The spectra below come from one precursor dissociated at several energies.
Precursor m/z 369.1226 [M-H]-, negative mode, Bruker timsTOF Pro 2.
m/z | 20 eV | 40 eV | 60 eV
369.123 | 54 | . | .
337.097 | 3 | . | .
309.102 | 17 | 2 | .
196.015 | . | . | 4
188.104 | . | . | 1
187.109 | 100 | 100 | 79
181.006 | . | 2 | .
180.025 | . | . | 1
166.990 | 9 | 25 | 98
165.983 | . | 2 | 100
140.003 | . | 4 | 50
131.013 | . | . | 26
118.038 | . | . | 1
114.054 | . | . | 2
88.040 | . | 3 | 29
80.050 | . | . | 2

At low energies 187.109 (C8H15N2O3-) dominates the spectrum; 165.983 (C8H3ClO2-) does so at high energies.
- Formula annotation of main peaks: 309.102 C15H18ClN2O3-, 187.109 C8H15N2O3-, 166.990 C8H4ClO2-, 165.983 C8H3ClO2-, 140.003 C7H5ClO-, 131.013 C8H3O2-, 88.040 C3H6NO2-
- Formula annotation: C17H23ClN2O5
- What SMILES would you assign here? COc1ccc(Cl)cc1CC(=O)N1CCOC(CN(C)CC(=O)O)C1
